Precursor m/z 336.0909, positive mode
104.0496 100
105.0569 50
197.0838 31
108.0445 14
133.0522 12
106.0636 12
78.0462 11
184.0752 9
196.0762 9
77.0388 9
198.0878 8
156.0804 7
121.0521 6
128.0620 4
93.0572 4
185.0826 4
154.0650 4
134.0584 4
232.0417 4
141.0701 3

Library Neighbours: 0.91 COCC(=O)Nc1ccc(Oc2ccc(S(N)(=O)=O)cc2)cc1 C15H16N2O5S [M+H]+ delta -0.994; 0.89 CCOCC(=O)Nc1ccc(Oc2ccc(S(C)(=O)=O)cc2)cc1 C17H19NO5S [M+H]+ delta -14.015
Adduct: [M+H]+
Candidate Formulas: C11H16Cl2FN7 (+2.4 ppm), C16H17NO5S (+2.6 ppm), C9H11F6N5O2 (+5.8 ppm), C20H9N5O (+8.7 ppm); 78 CHNOPSFCl formulas within 10 ppm
Formula: C16H17NO5S
Groups: amide, sulfone, methoxy, benzene ring
Smiles: COCC(=O)Nc1ccc(Oc2ccc(S(C)(=O)=O)cc2)cc1
Instrument: Bruker timsTOF Pro 2
Collision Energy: 60 eV
Ccs: 190.6
